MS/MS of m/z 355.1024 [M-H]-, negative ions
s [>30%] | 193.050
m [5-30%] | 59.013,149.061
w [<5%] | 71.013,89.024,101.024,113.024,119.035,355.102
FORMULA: C16H20O9
GROUPS: carboxylic acid; alcohol; methoxy; glycoside; benzene ring
SMILES: COc1ccc(C=CC(=O)O)c(OC2OC(CO)C(O)C(O)C2O)c1
MAIN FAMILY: Asteraceae
INSTRUMENT: Orbitrap ID-X
COLLISION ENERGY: NCE 20
